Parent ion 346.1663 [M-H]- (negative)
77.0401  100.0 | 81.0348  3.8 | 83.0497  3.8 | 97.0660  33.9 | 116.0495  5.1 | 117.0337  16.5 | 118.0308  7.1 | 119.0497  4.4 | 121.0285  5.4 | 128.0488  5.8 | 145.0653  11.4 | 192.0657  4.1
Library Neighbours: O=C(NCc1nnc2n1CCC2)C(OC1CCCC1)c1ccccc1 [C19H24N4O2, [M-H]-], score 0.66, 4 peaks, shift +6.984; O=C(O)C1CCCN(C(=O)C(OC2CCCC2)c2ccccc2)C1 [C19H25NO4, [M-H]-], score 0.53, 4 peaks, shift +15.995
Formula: C19H25NO5
Smiles: O=C(O)CC1CN(C(=O)C(OC2CCCC2)c2ccccc2)CCO1
Instrument: Bruker timsTOF Pro 2
Collision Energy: 60 eV
Ccs: 187.8
